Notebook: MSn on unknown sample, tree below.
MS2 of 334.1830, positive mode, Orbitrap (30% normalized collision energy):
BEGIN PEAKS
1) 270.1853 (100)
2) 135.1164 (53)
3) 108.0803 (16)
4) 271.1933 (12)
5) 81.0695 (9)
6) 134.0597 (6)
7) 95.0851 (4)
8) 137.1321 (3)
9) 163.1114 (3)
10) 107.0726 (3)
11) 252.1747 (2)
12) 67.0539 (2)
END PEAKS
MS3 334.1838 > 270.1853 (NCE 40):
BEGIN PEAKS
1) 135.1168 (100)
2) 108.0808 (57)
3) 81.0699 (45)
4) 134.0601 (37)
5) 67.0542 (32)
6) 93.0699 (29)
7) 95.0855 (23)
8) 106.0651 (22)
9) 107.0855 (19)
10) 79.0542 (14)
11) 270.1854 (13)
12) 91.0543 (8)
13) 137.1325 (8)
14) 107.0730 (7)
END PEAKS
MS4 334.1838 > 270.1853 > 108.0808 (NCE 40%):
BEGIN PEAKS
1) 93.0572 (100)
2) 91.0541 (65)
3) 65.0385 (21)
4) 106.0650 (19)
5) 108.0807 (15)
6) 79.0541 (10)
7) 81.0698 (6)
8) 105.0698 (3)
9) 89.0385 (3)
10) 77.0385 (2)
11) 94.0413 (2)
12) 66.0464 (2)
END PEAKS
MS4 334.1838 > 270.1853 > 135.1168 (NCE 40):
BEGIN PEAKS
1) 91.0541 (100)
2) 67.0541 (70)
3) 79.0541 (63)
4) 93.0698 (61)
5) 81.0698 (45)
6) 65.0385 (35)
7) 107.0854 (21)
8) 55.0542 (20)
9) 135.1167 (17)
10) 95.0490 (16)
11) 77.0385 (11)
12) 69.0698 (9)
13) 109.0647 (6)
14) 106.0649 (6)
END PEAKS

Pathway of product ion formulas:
C19H28NO2S+ -(CH4OS)-> C18H24NO+ -(C11H14O)-> C7H10N+
C19H28NO2S+ -(CH4OS)-> C18H24NO+ -(C8H9NO)-> C10H15+
ADDUCT	[M+H]+
FORMULA	C19H27NO2S
SMILES	C[S+]([O-])Cc1cccc(NC(=O)C2CCC3CCCCC3C2)c1
NAME	N-[3-(methanesulfinylmethyl)phenyl]-decahydronaphthalene-2-carboxamide
